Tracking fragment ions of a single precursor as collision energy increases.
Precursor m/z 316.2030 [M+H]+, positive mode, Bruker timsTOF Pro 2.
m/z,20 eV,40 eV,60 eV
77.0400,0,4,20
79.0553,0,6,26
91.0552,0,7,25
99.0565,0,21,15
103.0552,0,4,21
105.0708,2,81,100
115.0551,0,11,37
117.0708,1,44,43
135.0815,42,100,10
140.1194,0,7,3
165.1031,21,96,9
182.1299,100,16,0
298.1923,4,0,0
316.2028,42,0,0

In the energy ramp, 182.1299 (C9H16N3O+) starts as the base peak and 105.0708 (C8H9+) ends as it.
Annotated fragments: 182.1299 C9H16N3O+, 165.1031 C9H13N2O+, 135.0815 C9H11O+, 117.0708 C9H9+, 115.0551 C9H7+, 105.0708 C8H9+, 103.0552 C8H7+, 99.0565 C4H7N2O+. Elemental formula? C18H25N3O2. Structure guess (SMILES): Cc1nnc(CC2CCC(NC(C)c3cccc(CO)c3)C2)o1.
